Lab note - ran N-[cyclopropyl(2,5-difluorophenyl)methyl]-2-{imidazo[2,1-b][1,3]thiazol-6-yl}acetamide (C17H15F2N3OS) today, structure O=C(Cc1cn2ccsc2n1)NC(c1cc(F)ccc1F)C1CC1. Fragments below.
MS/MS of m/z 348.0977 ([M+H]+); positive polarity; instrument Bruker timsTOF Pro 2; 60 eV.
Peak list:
# big peaks [> 30 %]
127.0361
# mid-size peaks [5–30 %]
137.0175	146.0534	152.0441
# small peaks [≤ 5 %]
101.0198	107.0293	111.0016	139.0359	145.0451	147.0604	151.0360	165.0515
Collision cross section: 184.2
